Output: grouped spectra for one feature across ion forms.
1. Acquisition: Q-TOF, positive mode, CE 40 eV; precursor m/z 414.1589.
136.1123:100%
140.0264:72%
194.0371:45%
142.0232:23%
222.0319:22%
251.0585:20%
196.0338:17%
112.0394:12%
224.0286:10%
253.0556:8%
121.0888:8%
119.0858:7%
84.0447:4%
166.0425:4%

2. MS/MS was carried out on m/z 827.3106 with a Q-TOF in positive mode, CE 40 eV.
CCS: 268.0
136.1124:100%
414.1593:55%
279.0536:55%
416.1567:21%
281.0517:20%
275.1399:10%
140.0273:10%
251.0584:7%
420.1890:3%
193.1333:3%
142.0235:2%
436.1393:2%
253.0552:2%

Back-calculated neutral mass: 413.1516 from 414.1589 as [M+H]+, 413.1517 from 827.3106 as [2M+H]+.
What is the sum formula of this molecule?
C22H24ClN3O3
MS2 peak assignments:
from the [M+H]+ precursor, 251.0585 C12H12ClN2O2+, 222.0319 C11H9ClNO2+, 194.0371 C10H9ClNO+, 140.0264 C7H7ClN+, 136.1123 C9H14N+
Name:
2-{[1-(2-chlorophenyl)-5-oxopyrrolidin-3-yl]formamido}-N-(2,4,6-trimethylphenyl)acetamide
Report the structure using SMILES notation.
Cc1cc(C)c(NC(=O)CNC(=O)C2CC(=O)N(c3ccccc3Cl)C2)c(C)c1
